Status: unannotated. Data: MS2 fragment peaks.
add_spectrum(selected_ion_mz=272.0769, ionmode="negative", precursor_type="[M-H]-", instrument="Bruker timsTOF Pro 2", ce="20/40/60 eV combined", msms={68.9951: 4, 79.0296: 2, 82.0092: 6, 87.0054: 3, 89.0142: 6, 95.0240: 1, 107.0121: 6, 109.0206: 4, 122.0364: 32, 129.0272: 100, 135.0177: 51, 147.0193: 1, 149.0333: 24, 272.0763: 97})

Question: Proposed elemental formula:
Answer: C10H10F3N5O
Question: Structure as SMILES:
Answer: n1(C)cc(NC(=O)Cn2ccc(C(F)(F)F)n2)cn1
